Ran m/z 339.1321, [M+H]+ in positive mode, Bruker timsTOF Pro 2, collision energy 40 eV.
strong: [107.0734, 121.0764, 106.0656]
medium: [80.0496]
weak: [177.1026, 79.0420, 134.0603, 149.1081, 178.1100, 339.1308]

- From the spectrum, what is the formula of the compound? C17H17F3N2O2
- Functional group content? amide, benzene ring, pyridine, trifluoromethyl
- Give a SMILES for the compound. CC(Oc1ccccc1C(F)(F)F)C(=O)NC(C)c1ccncc1
- Compound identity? N-[1-(pyridin-4-yl)ethyl]-2-[2-(trifluoromethyl)phenoxy]propanamide
